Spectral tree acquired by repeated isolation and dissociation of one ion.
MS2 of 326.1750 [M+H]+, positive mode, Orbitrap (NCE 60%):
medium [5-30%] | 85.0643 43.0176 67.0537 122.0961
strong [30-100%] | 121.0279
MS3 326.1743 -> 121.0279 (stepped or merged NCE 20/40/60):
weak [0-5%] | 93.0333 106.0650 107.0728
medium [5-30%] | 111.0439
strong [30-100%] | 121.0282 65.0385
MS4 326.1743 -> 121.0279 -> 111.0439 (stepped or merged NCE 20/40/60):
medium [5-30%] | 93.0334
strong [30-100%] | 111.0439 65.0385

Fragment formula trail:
C20H24NO3+ -(C13H19NO)-> C7H5O2+
What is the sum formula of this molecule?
C20H23NO3
Please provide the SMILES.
Cc1cccc(C)c1NC(=O)c1ccc(OCC2CCCO2)cc1
Exam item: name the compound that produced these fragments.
N-(2,6-dimethylphenyl)-4-(tetrahydro-2-furanylmethoxy)benzamide
